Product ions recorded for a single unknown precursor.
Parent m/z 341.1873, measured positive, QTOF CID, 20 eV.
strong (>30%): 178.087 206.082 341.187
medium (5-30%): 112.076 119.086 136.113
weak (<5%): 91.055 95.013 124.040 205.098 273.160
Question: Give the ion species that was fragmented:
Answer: [M+H]+
Question: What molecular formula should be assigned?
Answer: C20H24N2O3
Question: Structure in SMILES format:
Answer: CC(CNC(=O)C1CCN(C(=O)c2ccco2)CC1)c1ccccc1
